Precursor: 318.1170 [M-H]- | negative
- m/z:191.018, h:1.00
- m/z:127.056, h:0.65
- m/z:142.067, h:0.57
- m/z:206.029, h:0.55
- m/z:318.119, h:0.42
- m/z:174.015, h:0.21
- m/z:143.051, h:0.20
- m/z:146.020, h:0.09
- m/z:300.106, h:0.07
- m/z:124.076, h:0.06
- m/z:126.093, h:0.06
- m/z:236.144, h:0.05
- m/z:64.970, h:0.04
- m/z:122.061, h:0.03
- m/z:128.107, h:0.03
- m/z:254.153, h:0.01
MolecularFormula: C17H21NO3S
Give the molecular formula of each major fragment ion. 300.106 C17H18NO2S-; 206.029 C10H8NO2S-; 191.018 C10H7O2S-; 174.015 C10H6OS-; 146.020 C9H6S-; 127.056 C10H7-; 126.093 C7H12NO-; 64.970 HO2S-
Give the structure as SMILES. O=S(=O)(NCC1CCCC(O)C1)c1ccc2ccccc2c1
Instrument: Bruker timsTOF Pro 2
Collision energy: 40 eV
Collision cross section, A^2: 178.2
